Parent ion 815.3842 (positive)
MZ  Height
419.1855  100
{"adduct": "[2M+Na]+", "formula": "C22H25FN4O2", "fragments": "419.1855 C22H25FN4NaO2+", "instrument": "Bruker timsTOF Pro 2", "collision_energy": "20 eV", "ccs": "274.1"}
